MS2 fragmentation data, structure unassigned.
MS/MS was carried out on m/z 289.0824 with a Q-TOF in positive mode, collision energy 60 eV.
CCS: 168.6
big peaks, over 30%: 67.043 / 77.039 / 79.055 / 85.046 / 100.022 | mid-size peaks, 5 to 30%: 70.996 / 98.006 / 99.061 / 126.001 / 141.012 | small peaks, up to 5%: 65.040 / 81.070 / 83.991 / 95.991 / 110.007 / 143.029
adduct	[M+H]+
formula	C12H14F2N2O2S
smiles	NC(=O)c1cc(NC(=O)CC2CCCC2(F)F)cs1
